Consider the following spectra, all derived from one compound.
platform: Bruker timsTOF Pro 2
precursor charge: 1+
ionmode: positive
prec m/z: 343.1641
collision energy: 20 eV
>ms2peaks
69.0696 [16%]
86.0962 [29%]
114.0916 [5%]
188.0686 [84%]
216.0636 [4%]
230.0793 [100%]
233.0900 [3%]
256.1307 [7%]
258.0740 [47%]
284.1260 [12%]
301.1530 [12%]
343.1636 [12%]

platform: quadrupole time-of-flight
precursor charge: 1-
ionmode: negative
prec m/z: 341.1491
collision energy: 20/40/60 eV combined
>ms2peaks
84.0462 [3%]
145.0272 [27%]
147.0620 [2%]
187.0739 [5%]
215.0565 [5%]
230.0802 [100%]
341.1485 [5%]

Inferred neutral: 342.1568 from 343.1641 as [M+H]+, 342.1564 from 341.1491 as [M-H]-
{"formula": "C17H21F3N2O2", "fragments": "from the [M-H]- precursor, 230.0802 C11H11F3NO-, 215.0565 C10H8F3NO-, 145.0272 C7H4F3-", "smiles": "c1ccc(C(C)(NC(C)=O)C(=O)NC(C)C2CC2)cc1C(F)(F)F", "name": "N-(1-cyclopropylethyl)-2-acetamido-2-[3-(trifluoromethyl)phenyl]propanamide"}
